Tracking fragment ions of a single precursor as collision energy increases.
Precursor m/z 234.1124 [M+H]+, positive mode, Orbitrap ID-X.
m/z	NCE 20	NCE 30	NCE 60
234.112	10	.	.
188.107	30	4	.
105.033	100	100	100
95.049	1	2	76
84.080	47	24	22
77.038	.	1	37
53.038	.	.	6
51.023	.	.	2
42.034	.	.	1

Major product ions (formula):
188.107 C12H14NO+, 105.033 C7H5O+, 95.049 C6H7O+, 84.080 C5H10N+, 77.038 C6H5+
Composition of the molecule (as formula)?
C13H15NO3
Deduced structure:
CC1(C(=O)O)CCCN1C(=O)c1ccccc1
